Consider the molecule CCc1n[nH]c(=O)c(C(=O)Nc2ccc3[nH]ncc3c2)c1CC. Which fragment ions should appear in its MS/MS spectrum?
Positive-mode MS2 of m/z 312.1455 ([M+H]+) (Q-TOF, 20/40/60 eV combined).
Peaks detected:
312.146 100
294.135 23
224.080 4
179.082 56
160.051 3
151.087 6
134.072 93
133.064 5
117.046 7
108.045 3
107.061 18
95.061 4
90.034 4
80.050 10
79.054 3
77.039 8
CCS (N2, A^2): 184.1
